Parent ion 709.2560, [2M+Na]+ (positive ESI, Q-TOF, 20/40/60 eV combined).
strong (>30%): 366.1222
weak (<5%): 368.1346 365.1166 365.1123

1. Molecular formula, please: C18H18FN3O3
